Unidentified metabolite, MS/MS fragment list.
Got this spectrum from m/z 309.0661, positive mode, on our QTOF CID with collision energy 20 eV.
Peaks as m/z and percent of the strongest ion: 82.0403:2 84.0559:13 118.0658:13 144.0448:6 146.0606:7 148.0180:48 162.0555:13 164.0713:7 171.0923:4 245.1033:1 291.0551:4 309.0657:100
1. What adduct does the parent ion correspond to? [M+H]+
2. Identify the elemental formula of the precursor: C12H13N4O4S+
3. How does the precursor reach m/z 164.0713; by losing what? C3H3N3O2S
4. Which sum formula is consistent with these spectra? C12H12N4O4S
5. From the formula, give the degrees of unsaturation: 9
6. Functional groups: carboxylic acid, aniline nitrogen, sulfonamide, benzene ring
7. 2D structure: c1cc(C(=O)O)cc2c1N(S(=O)(=O)c1cnnn1C)CC2
8. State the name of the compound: 1-[(1-methyl-1H-1,2,3-triazol-5-yl)sulfonyl]-2,3-dihydro-1H-indole-5-carboxylic acid
